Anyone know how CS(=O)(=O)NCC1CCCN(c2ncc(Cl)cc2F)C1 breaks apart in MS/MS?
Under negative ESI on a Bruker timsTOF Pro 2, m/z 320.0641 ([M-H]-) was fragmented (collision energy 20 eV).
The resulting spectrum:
m/z=63.963 rel=4 ann=O2S-; m/z=76.971 rel=30 ann=CHO2S-; m/z=78.985 rel=5 ann=CH3O2S-; m/z=93.997 rel=2 ann=CH4NO2S-; m/z=213.059 rel=4 ann=C10H11ClFN2-; m/z=222.080 rel=100 ann=C11H13ClN3-; m/z=236.096 rel=55; m/z=300.057 rel=23 ann=C12H15ClN3O2S-; m/z=320.065 rel=74 ann=C12H16ClFN3O2S-.
Collision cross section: 176.5
